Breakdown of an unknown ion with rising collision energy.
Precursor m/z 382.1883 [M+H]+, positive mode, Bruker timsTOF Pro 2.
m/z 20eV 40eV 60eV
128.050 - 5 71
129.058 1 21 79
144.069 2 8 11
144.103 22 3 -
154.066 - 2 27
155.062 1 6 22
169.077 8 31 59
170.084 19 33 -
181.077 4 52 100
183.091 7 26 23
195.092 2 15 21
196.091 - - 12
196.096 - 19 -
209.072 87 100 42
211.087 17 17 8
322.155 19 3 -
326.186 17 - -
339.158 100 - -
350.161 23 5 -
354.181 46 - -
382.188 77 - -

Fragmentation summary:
350.161 C19H20N5O2+, 144.103 C7H14NO2+, 129.058 C9H7N+, 128.050 C9H6N+
Predicted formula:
C20H23N5O3
Identify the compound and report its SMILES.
COCC1CC(OC)CN1C(=O)c1nnn(-c2cccc3cccnc23)c1C
Compound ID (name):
8-{4-[(2S,4S)-4-methoxy-2-(methoxymethyl)pyrrolidine-1-carbonyl]-5-methyl-1H-1,2,3-triazol-1-yl}quinoline
